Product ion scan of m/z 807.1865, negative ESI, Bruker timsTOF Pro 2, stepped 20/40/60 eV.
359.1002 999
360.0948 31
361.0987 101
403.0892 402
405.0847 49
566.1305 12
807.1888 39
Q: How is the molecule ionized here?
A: [2M-H]-
Q: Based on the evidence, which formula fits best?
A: C17H22ClFN2O4S
Q: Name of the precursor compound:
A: 5-{[1,4'-bipiperidine]-1'-sulfonyl}-2-chloro-3-fluorobenzoic acid
Q: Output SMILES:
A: O=C(O)c1cc(S(=O)(=O)N2CCC(N3CCCCC3)CC2)cc(F)c1Cl
